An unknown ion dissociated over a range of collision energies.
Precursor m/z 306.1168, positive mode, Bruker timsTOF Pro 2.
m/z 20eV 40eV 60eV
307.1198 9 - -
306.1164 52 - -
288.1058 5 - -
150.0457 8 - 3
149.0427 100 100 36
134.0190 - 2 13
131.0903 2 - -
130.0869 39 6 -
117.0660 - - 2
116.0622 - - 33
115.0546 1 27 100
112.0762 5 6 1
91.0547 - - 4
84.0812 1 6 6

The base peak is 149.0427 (C9H9S+) when the collision energy is low and 115.0546 (C9H7+) when it is high.
ADDUCT	[M+H]+
FORMULA	C16H19NO3S
SMILES	O=C(O)C1CCCN(C(=O)C2SCCc3ccccc32)C1
